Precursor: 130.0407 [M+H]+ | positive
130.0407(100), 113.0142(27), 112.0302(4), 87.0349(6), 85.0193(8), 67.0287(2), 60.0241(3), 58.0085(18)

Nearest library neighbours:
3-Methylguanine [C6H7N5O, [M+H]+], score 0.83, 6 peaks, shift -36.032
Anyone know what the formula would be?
C4H4FN3O
What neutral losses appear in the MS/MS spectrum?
H3N (ammonia) to 113.0142
Predicted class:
Organoheterocyclic compounds > Diazines > Pyrimidines and pyrimidine derivatives
Moieties:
pyrimidine, aryl fluoride
So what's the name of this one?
5-Fluorocytosine
Candidate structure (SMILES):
Nc1[nH]c(=O)ncc1F
MS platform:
Orbitrap ID-X
CE:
merged NCE 20/45/60
